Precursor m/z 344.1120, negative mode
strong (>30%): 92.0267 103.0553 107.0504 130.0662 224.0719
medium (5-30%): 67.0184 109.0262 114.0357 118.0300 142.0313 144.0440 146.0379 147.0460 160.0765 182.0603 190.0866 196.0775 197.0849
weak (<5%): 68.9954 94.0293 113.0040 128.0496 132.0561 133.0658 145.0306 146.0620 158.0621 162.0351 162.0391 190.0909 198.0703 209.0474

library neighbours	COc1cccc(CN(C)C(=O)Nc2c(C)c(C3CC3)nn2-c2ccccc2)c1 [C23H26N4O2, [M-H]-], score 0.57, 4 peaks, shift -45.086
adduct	[M-H]-
candidate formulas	C8H21Cl2N9O2 (-0.7 ppm), C16H18F3NO4 (+1.4 ppm), C9H24ClN7OS2 (+5.9 ppm), C15H24NO4PS (+8.4 ppm); 68 CHNOPSFCl formulas within 10 ppm
formula	C16H18F3NO4
fragments	224.0719 C14H10NO2-, 107.0504 C7H7O-, 92.0267 C6H4O-
smiles	COc1cccc(CCC(=O)N2CC(C(=O)O)C(C(F)(F)F)C2)c1
name	(3S,4S)-1-[3-(3-methoxyphenyl)propanoyl]-4-(trifluoromethyl)pyrrolidine-3-carboxylic acid
instrument	Bruker timsTOF Pro 2
collision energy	60 eV
ccs	171.1
